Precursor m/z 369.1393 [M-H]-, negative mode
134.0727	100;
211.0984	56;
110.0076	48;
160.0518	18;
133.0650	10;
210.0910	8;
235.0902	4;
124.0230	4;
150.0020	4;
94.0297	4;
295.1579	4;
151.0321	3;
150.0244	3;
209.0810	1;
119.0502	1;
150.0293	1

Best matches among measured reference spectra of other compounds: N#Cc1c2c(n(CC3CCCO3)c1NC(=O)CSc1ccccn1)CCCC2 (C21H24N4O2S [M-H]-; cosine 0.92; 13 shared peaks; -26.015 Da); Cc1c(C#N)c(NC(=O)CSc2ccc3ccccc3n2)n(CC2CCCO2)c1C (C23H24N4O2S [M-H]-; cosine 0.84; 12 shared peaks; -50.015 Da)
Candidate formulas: C19H22N4O2S (+0.6 ppm), C15H22N4O7 (-6.1 ppm), C16H32ClO3PS (-8.8 ppm), C12H23FN4O8 (-9.2 ppm); 89 CHNOPSFCl formulas within 10 ppm
Which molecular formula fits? C19H22N4O2S
Which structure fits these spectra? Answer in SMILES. Cc1c(C#N)c(NC(=O)CSc2ccccn2)n(CC2CCCO2)c1C
Instrument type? Bruker timsTOF Pro 2
CE: 40 eV
Collision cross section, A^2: 189.7
